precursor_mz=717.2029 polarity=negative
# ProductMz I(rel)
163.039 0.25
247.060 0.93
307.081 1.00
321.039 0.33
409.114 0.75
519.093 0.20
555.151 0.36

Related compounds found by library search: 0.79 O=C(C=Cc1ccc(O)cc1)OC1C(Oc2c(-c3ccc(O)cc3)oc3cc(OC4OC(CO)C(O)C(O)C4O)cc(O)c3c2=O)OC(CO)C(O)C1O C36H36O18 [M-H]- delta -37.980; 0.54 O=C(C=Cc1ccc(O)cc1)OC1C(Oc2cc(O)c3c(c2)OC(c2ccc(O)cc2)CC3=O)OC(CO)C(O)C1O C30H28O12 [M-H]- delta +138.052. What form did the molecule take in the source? [M-H]-. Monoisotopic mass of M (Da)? 718.2109. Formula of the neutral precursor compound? C34H38O17. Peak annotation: 555.151 C28H27O12-, 519.093 C27H19O11-, 409.114 C19H21O10-, 307.081 C15H15O7-, 247.060 C13H11O5-, 163.039 C9H7O3-. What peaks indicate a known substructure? 163.039 = coumarate. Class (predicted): Organic oxygen compounds / Organooxygen compounds. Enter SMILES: COc1cc(-c2c(C)cc(OC3OC(CO)C(O)C(O)C3O)cc2OC2OC(CO)C(O)C(O)C2OC(=O)C=Cc2ccc(O)cc2)oc(=O)c1. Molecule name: Aloenin B. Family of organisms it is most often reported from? Asphodelaceae. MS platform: Orbitrap ID-X. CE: 20% (normalized).
